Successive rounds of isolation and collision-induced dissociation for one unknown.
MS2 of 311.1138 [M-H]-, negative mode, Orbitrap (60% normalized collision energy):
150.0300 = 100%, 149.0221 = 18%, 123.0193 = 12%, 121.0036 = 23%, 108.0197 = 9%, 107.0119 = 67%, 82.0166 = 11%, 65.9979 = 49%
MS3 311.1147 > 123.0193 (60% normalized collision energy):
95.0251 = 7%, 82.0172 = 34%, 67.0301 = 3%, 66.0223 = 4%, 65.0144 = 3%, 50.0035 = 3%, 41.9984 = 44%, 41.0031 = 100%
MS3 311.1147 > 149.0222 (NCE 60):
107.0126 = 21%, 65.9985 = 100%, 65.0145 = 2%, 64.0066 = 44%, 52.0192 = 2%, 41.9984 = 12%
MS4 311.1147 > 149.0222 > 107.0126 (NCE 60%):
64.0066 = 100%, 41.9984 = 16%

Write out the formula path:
C16H15N4O3- -(C10H12NO)-> C6H3N3O2- -(C2H2O)-> C4HN3O-
1. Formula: C16H16N4O3
2. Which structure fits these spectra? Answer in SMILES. CCc1ccc(NC(=O)Cn2cnc3onc(C)c3c2=O)cc1
3. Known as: N-(4-ETHYLPHENYL)-2-{3-METHYL-4-OXO-4H,5H-[1,2]OXAZOLO[5,4-D]PYRIMIDIN-5-YL}ACETAMIDE
